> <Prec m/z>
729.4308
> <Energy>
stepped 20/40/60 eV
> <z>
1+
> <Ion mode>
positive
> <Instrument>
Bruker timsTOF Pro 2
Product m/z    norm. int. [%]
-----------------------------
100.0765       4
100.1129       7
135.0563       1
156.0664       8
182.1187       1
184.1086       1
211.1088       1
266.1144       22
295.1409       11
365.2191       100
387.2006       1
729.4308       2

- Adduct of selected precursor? [2M+H]+
- what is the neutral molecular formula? C18H28N4O4
- What's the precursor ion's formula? C36H57N8O8+
- SMILES: CCC(CC)N1CC(C(=O)N2CC(OC)CC2c2nnc(C)o2)CC1=O
